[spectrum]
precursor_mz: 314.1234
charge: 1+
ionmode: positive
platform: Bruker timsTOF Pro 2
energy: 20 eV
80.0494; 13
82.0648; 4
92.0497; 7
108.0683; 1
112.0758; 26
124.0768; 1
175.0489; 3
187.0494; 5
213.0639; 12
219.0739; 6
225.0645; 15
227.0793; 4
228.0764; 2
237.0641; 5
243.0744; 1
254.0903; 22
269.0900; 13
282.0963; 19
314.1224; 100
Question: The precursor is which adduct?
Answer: [M+H]+
Question: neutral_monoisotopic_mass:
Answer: 313.1150
Question: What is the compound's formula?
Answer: C13H14F3N5O
Question: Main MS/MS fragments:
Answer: 282.0963 C12H11F3N5+; 225.0645 C11H8F3N2+; 80.0494 C5H6N+
Question: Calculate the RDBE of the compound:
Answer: 8
Question: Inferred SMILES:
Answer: COC1CN(c2cccc(C(F)(F)F)n2)CC1c1c[nH]nn1
